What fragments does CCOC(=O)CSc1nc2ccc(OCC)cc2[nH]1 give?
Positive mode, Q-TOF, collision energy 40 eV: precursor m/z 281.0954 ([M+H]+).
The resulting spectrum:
[166.020,100] C7H6N2OS+ / [165.012,94] C7H5N2OS+ / [194.051,45] C9H10N2OS+ / [193.044,24] C9H9N2OS+ / [179.028,20] C8H7N2OS+ / [167.018,14] / [135.056,10] C7H7N2O+ / [207.059,9] C10H11N2OS+ / [138.001,9] / [235.054,4] C11H11N2O2S+ / [137.017,4] C6H5N2S+
CCS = 166.1
